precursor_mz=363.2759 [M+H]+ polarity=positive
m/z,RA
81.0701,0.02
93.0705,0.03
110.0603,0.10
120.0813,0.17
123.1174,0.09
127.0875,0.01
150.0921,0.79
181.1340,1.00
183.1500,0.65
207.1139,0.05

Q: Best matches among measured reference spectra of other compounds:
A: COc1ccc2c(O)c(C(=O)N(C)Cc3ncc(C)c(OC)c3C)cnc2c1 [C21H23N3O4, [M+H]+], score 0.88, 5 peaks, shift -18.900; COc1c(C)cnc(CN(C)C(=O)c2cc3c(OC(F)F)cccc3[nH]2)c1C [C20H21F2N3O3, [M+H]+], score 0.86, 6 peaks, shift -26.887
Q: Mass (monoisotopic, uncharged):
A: 362.2682
Q: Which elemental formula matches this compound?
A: C20H34N4O2
Q: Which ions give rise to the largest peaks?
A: 183.1500 C10H19N2O+, 181.1340 C10H17N2O+, 150.0921 C9H12NO+
Q: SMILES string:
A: COc1c(C)cnc(CN(C)C(=O)NC2CC(C)(C)NC(C)(C)C2)c1C
Q: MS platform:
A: Bruker timsTOF Pro 2
Q: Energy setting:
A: 40 eV
Q: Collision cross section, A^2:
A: 192.3
